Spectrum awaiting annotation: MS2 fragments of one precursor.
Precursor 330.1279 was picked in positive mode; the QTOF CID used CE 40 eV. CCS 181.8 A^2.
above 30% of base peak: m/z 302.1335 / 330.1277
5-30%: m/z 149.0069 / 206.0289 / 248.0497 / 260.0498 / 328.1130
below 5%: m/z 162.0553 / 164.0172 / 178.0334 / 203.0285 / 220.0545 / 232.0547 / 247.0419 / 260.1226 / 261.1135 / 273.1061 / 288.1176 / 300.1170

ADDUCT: [M+H]+
FORMULA: C17H19N3O2S
SMILES: C1CCC(C)CN1c1nc(-c2ccc3c(c2)NC(=O)CO3)cs1
NAME: 6-[2-(3-methylpiperidin-1-yl)-1,3-thiazol-4-yl]-3,4-dihydro-2H-1,4-benzoxazin-3-one
